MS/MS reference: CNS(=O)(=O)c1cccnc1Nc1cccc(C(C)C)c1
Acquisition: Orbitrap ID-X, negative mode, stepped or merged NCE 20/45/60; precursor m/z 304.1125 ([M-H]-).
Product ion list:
m/z	63.9620	64.9698	91.9806	93.9964	108.0324	134.0971	157.0070	193.0771	195.0929	209.1082	211.1237	224.1192	225.1265	240.1498	304.1123
Height	48	183	23	52	51	38	35	24	40	91	244	86	97	41	999
